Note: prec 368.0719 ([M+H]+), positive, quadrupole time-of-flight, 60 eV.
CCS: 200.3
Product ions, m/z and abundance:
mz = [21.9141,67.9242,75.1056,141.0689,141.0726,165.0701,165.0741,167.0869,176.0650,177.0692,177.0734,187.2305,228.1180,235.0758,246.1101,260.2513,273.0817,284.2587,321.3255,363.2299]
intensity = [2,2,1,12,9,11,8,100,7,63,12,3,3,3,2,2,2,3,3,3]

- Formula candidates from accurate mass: C17H18ClNO4S (+0.3 ppm), C12H16Cl2F5N3 (+1.3 ppm), C14H20F2NO2PS2 (+1.4 ppm), C12H18ClF4NO3S (+3.9 ppm); 139 CHNOPSFCl formulas within 10 ppm
- Chemical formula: C17H18ClNO4S
- Assigned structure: C(=O)(NCCc1ccccc1OC)c1cc(S(C)(=O)=O)ccc1Cl
- Structure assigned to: 2-chloro-5-methanesulfonyl-N-[2-(2-methoxyphenyl)ethyl]benzamide
